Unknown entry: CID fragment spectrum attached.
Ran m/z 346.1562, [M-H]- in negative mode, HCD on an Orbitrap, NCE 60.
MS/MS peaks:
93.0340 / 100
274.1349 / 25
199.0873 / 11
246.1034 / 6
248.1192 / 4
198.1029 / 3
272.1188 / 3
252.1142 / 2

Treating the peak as [M-H]- leaves a neutral of 346.1562 + 1.0073 = 347.1635 Da.
Formula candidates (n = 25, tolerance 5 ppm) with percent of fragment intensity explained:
C21H21N3O2 +0.3 ppm, 100%
C11H19F2N9O2 +1.4 ppm, 100%
C13H25N5O4S +2.2 ppm, 100%
C14H18FN9O +4.7 ppm, 100%
Candidate C21H21N3O2 preferred (+0.3 ppm, RDBE 13); candidates such as C11H19F2N9O2 achieve the same coverage only with more heteroatom kinds.
Annotated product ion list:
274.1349 C18H16N3-, loss of C3H4O2
248.1192 C16H14N3-, loss of C5H6O2
246.1034 C16H12N3-, loss of C5H8O2
198.1029 C12H12N3-, loss of C9H8O2
93.0340 C6H5O-, loss of C15H15N3O
Structure: CC(Oc1ccccc1)C(=O)Nc1cccc(-c2cnc3n2CCC3)c1 (C21H21N3O2).
